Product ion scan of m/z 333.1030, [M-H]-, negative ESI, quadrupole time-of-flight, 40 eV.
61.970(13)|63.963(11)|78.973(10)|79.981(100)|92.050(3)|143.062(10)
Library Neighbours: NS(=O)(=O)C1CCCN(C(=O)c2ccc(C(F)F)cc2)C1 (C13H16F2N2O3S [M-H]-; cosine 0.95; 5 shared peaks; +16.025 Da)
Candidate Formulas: C15H18N4O3S (+0.9 ppm), C15H15FN4O4 (+7.6 ppm), C11H20ClN6O2P (+8.6 ppm); 77 CHNOPSFCl formulas within 10 ppm
Formula: C15H18N4O3S
Smiles: NS(=O)(=O)C1CCCN(C(=O)c2ccn(-c3ccccc3)n2)C1
Name: 1-(1-phenyl-1H-pyrazole-3-carbonyl)piperidine-3-sulfonamide
